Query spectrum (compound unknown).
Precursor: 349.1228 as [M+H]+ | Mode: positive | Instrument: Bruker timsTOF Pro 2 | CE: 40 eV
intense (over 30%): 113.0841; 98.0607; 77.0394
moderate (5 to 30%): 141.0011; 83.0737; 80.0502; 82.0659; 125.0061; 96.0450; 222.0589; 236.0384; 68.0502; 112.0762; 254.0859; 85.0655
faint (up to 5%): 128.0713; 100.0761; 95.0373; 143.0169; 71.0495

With [M+H]+ as the ion type, we get M = 349.1228 - 1.0073 = 348.1155.
Formula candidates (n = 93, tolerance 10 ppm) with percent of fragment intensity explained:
C14H21FN2O5S 0.0 ppm, 83%
C16H18FN4O2P +1.1 ppm, 82%
C10H20N8O2S2 +1.3 ppm, 80%
C13H19F2N4O3P -2.2 ppm, 82%
C17H20N2O4S +3.3 ppm, 85%
Fragment-based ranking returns C17H20N2O4S; error = +3.3 ppm, RDBE = 9.
Assign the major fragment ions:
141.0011 C6H5O2S+, loss of C11H16N2O2
113.0841 C6H11NO+, loss of C11H10NO3S
98.0607 C5H8NO+, loss of C12H13NO3S
83.0737 C5H9N+, loss of C12H12NO4S
82.0659 C5H8N+, loss of C12H13NO4S
80.0502 C5H6N+, loss of C12H15NO4S
77.0394 C6H5+, loss of C11H16N2O4S; phenyl
Annotation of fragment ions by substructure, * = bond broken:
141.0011 *S(=O)(=O)c1ccccc1
113.0841 *CC1CC(OC)CN1*
98.0607 *C1CC(OC)CN1*
80.0502 *c1cccnc1
Identified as COC1CC(COc2cccnc2)N(S(=O)(=O)c2ccccc2)C1 (molecular formula C17H20N2O4S).
